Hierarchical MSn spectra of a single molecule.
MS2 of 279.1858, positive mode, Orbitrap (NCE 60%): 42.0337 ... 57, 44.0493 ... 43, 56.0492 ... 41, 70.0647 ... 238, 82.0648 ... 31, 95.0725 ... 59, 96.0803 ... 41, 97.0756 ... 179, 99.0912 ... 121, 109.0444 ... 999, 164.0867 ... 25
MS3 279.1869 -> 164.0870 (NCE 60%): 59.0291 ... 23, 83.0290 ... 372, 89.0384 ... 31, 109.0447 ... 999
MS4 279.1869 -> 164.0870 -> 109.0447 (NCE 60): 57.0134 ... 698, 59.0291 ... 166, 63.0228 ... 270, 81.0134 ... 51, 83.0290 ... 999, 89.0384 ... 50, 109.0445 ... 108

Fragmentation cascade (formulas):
C16H24FN2O+ -(C6H13NO)-> C10H11FN+ -(C3H5N)-> C7H6F+
Which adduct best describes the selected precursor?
[M+H]+
Best-fit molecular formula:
C16H23FN2O
Compound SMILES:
C1CC1C(O)CN1CCN(Cc2ccccc2F)CC1
